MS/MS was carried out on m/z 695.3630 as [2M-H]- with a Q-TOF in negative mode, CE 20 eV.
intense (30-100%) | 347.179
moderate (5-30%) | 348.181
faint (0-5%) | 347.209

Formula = C19H25FN2O3
